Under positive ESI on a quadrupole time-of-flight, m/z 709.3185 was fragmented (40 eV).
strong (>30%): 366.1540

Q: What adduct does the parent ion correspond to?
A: [2M+Na]+
Q: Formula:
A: C17H21N5O3
